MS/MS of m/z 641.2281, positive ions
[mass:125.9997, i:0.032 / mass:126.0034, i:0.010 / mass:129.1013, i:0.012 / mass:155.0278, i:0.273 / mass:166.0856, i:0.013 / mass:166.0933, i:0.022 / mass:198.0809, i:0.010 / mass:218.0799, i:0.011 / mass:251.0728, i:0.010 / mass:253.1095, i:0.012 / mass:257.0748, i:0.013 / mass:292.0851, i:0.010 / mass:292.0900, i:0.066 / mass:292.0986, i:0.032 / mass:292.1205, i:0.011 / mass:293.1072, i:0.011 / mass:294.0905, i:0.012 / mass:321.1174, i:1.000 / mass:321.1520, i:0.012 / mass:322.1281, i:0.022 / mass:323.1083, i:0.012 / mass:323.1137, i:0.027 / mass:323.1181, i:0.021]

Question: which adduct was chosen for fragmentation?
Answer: [2M+H]+
Question: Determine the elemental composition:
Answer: C15H17FN4OS
Question: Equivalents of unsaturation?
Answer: 9
Question: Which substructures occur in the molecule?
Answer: amide, primary amine, aniline nitrogen, benzene ring, thiazole, aryl fluoride
Question: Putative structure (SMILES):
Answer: C(=O)(c1csc(CCN)n1)N1CCN(C)c2cc(F)ccc21
Question: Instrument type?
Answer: Bruker timsTOF Pro 2
Question: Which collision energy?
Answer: stepped 20/40/60 eV
Question: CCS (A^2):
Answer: 243.1
